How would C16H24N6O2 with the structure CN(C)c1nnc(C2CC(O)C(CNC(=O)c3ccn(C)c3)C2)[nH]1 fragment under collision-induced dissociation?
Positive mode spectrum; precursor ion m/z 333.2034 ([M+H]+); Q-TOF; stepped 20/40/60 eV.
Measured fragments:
80.050 = 35 "C5H6N+"
108.045 = 999 "C6H6NO+"
163.099 = 35 "C8H11N4+"
175.099 = 21 "C9H11N4+"
179.130 = 59 "C9H15N4+"
191.130 = 239 "C10H15N4+"
208.156 = 60 "C10H18N5+"
315.193 = 369 "C16H23N6O+"
333.204 = 123 "C16H25N6O2+"
CCS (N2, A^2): 181.1
